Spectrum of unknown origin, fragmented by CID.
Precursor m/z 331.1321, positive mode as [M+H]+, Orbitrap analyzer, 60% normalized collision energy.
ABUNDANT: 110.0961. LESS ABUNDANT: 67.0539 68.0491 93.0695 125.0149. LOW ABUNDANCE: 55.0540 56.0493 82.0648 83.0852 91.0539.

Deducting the [M+H]+ adduct from the precursor gives 331.1321 - 1.0073 = 330.1248 Da.
31 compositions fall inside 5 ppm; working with C17H19ClN4O (+0.3 ppm; RDBE 10).
Fragments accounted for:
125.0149 C7H6Cl+, loss of C10H14N4O; chlorobenzyl
110.0961 C7H12N+, loss of C10H8ClN3O
93.0695 C7H9+, loss of C10H11ClN4O
91.0539 C7H7+, loss of C10H13ClN4O; benzyl/tropylium
82.0648 C5H8N+, loss of C12H12ClN3O
68.0491 C4H6N+, loss of C13H14ClN3O
67.0539 C5H7+, loss of C12H13ClN4O
Suggested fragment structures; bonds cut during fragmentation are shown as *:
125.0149 *Cc1ccc(Cl)cc1
110.0961 *C1CC2CCC(C1)N2*
93.0695 *Cc1ccc(*)cc1
91.0539 *Cc1ccc(*)cc1
Pretty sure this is O=C(Cc1ccc(Cl)cc1)N1C2CCC1CC(n1ccnn1)C2 - formula checks out as C17H19ClN4O.
